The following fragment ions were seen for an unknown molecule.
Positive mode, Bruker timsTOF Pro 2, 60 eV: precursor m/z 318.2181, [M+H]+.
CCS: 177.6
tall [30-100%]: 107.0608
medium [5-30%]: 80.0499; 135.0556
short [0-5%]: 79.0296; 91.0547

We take [M+H]+, so the intact neutral weighs 318.2181 - 1.0073 = 317.2108 Da.
My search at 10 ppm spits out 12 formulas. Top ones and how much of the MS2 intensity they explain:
C11H27N9S -0.6 ppm, 84%
C18H27N3O2 +1.6 ppm, 100%
C16H32NO3P -3.6 ppm, 99%
C17H32ClNO2 -4.2 ppm, 92%
Parsimony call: C18H27N3O2 (+1.6 ppm, RDBE 7) beats C16H32NO3P, which covers the fragments equally but needs more heteroatom kinds.
Fragment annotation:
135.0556 C7H7N2O+, loss of C11H21NO
107.0608 C6H7N2+, loss of C12H21NO2
80.0499 C5H6N+, loss of C13H22N2O2
79.0296 C4H3N2+, loss of C14H25NO2
Cleaved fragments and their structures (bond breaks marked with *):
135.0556 *C(=O)CCc1ccncn1
107.0608 *CCc1ccncn1
79.0296 *c1ccncn1
Best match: 1-[2-(2-hydroxy-2-methylcyclohexyl)pyrrolidin-1-yl]-3-(pyrimidin-4-yl)propan-1-one (C18H27N3O2), SMILES CC1(O)CCCCC1C1CCCN1C(=O)CCc1ccncn1
